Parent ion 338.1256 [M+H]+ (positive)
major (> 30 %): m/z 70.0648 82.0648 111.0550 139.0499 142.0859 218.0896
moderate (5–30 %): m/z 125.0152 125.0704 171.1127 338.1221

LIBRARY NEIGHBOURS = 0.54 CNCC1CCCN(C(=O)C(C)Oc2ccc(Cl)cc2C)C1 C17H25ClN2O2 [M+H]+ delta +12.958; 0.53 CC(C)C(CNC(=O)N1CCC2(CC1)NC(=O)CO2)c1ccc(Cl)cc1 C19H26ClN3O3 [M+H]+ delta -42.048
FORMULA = C16H20ClN3O3
GROUPS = lactam; urea; benzene ring; piperidine; aryl chloride
SMILES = CC1OC2(CCN(C(=O)NCc3ccccc3Cl)CC2)NC1=O
INSTRUMENT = Orbitrap ID-X
COLLISION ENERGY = NCE 30
